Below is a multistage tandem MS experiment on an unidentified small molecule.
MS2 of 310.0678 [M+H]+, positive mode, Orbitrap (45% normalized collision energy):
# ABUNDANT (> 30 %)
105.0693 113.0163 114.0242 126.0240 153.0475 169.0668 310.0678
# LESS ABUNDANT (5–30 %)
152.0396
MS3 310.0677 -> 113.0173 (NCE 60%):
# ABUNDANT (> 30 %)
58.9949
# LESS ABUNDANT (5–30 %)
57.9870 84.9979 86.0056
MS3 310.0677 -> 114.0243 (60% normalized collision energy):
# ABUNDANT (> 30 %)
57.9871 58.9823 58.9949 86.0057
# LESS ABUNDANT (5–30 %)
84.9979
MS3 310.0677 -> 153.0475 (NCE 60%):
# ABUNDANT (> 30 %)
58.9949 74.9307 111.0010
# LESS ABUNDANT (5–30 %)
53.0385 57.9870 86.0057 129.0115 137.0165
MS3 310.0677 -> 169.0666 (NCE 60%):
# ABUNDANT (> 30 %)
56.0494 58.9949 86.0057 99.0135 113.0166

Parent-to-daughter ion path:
C13H16N3O2S2+ -(C9H11NO2S)-> C4H5N2S+
C13H16N3O2S2+ -(C9H10NO2S)-> C4H6N2S+
C13H16N3O2S2+ -(C6H7NO2S)-> C7H9N2S+
C13H16N3O2S2+ -(C6H5O2S)-> C7H11N3S+
Formula: C13H15N3O2S2
Smiles: c1(N2CCC(NS(=O)(=O)c3ccccc3)C2)nccs1
